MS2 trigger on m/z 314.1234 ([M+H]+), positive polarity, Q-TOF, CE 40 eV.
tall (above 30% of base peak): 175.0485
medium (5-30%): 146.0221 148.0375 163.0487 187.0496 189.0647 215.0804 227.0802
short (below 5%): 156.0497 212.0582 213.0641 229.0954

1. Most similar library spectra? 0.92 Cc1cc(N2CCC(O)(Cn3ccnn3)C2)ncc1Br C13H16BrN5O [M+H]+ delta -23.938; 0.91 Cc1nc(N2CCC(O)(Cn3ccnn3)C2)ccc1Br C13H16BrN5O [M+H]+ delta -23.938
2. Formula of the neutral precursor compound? C13H14F3N5O
3. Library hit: 3-[(1H-1,2,3-triazol-1-yl)methyl]-1-[5-(trifluoromethyl)pyridin-2-yl]pyrrolidin-3-ol
4. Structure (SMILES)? OC1(Cn2ccnn2)CCN(c2ccc(C(F)(F)F)cn2)C1
